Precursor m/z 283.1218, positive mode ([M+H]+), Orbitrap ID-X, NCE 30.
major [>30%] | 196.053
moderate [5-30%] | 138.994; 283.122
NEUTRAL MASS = 282.1135
FORMULA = C14H19ClN2O2
FRAGMENTS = 196.053 C10H11ClNO+; 138.994 C7H4ClO+
SMILES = O=C(NCCCN1CCOCC1)c1ccc(Cl)cc1
NAME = Eprobemide
